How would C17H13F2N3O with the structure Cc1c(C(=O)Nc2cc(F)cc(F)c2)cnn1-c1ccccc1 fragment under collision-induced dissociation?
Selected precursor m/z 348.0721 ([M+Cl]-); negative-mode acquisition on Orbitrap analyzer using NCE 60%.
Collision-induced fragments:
- HIGH (>30%): 157.0764 128.0311 92.0500 64.0187
- MID (5-30%): 116.0501
